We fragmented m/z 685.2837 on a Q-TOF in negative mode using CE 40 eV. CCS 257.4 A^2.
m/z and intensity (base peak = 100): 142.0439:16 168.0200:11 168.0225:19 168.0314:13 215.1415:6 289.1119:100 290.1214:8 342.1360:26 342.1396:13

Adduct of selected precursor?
[2M-H]-
What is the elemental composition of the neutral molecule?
C17H21N5OS
For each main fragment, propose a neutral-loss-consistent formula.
342.1396 C17H20N5OS-; 289.1119 C14H17N4OS-; 168.0225 C6H6N3OS-; 142.0439 C5H8N3S-
Deduced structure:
CCc1nnc(SCC(=O)N(CCC#N)c2ccc(C)c(C)c2)[nH]1
